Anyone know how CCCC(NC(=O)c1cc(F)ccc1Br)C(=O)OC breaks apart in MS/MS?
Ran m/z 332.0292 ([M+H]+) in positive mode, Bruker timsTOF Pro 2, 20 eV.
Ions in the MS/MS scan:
Big peaks, 30-100%: m/z 200.935 [C7H3BrFO+], 272.008 [C11H12BrFNO+]
Small peaks, 0-5%: m/z 300.003 [C12H12BrFNO2+]
